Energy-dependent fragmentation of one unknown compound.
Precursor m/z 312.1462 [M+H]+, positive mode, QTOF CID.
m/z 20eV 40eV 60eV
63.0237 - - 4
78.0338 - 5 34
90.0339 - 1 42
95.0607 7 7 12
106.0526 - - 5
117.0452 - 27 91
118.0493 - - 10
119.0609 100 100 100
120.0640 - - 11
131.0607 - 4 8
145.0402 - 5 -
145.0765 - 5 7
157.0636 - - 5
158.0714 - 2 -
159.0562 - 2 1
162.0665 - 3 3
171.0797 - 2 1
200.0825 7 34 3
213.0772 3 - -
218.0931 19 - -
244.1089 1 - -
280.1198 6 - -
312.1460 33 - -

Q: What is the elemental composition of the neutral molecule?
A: C16H17N5O2
Q: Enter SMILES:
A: COC1CC(c2ncc[nH]2)N(C(=O)c2ccc(C#N)c(C)n2)C1
Q: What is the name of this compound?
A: 6-[(4R)-2-(1H-imidazol-2-yl)-4-methoxypyrrolidine-1-carbonyl]-2-methylpyridine-3-carbonitrile
